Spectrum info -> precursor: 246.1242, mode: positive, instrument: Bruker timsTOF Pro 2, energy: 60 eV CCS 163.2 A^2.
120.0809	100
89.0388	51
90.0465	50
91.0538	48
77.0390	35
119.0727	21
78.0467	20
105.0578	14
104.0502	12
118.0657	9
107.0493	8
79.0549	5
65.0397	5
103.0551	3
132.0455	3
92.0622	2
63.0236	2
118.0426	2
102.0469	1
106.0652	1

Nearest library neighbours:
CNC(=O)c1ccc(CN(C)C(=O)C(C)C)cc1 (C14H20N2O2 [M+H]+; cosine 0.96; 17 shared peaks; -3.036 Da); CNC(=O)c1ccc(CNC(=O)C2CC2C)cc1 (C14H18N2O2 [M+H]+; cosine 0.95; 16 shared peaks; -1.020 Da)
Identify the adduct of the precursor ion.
[M+H]+
Candidate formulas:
C8H18F3N3S (-1.8 ppm), C13H15N3O2 (+2.0 ppm), C12H20ClNO2 (-5.4 ppm); 10 CHNOPSFCl formulas within 10 ppm
Formula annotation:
C13H15N3O2
What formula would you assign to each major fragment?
120.0809 C8H10N+; 90.0465 C7H6+; 89.0388 C7H5+
Single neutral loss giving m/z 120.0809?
C5H6N2O2
Best-matching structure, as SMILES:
C#CCNC(=O)NCc1ccc(C(=O)NC)cc1
